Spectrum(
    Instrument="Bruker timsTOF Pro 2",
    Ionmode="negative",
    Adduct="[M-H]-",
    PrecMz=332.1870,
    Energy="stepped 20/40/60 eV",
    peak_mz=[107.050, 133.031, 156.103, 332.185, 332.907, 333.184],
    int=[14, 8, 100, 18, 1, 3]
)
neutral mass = 333.1940
formula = C19H27NO4
precursor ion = C19H26NO4-
fragments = 156.103 C8H14NO2-; 133.031 C8H5O2-; 107.050 C7H7O-
name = 3-(1-{2-[2-(propan-2-yloxy)phenyl]acetyl}piperidin-3-yl)propanoic acid
smiles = CC(C)Oc1ccccc1CC(=O)N1CCCC(CCC(=O)O)C1
